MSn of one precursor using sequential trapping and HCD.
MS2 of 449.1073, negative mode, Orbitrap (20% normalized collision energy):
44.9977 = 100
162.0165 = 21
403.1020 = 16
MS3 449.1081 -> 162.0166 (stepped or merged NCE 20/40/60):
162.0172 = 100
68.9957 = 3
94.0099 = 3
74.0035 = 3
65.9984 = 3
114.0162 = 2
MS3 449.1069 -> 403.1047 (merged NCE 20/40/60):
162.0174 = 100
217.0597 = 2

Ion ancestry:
C20H16F3N4O5- -(CH2O2)-> C19H14F3N4O3-
Which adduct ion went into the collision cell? [M+HCOO]-
Which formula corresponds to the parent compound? C19H15F3N4O3
Write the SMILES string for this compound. O=C(Cn1cnc2ccccc2c1=O)N1CC(Oc2ccnc(C(F)(F)F)c2)C1
